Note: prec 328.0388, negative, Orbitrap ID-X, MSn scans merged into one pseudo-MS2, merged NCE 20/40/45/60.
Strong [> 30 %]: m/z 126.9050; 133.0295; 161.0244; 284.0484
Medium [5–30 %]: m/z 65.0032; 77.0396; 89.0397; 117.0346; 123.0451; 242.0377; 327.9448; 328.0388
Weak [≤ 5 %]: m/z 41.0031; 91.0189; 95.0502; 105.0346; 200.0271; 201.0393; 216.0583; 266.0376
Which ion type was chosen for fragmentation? [M-H]-. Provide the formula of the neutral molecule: C17H12ClNO4. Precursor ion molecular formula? C17H11ClNO4-. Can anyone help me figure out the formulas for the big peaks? 284.0484 C16H11ClNO2-; 161.0244 C9H5O3-; 133.0295 C8H5O2-; 89.0397 C7H5-; 77.0396 C6H5-. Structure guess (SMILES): Cc1ccc(Cl)cc1NC(=O)c1cc2ccc(O)cc2oc1=O.
